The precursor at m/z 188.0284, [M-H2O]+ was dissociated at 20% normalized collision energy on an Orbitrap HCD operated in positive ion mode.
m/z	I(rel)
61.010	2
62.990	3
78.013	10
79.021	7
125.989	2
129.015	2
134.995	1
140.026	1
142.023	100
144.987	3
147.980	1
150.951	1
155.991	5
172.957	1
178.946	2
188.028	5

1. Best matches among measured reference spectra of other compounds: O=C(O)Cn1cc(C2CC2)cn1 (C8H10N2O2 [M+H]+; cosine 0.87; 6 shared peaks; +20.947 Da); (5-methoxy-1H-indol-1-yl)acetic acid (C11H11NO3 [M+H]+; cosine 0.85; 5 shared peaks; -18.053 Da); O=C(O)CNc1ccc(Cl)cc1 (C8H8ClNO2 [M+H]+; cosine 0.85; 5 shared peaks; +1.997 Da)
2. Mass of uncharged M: 206.0402
3. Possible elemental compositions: C6H11ClN4S (+1.1 ppm), C8H8F2O4 (+2.2 ppm), C11H10O2S (-3.1 ppm), C6H10F4OS (+3.2 ppm), C9H4F2N4 (-4.3 ppm); 6 CHNOPSFCl formulas within 5 ppm
4. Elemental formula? C11H10O2S
5. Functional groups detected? carboxylic acid; benzene ring; thiophene
6. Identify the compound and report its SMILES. Cc1ccc2scc(CC(=O)O)c2c1
